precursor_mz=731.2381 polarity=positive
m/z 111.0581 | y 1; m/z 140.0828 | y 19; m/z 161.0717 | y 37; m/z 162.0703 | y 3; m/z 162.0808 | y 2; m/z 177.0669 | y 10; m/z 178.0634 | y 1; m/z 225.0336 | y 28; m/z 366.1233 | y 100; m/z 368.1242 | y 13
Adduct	[2M+H]+
Formula	C15H19N5O4S
Fragments	366.1233 C15H20N5O4S+; 162.0703 C5H12N3OS+; 161.0717 C9H9N2O+; 140.0828 C6H10N3O+
Groups	sulfonamide, urea, benzene ring, piperazine, imidazole
Smiles	Cn1c(=O)n(C)c2cc(S(=O)(=O)N3CCN4C(=O)NCC4C3)ccc21
Instrument	Bruker timsTOF Pro 2
Collision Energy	stepped 20/40/60 eV
Ccs	265.0
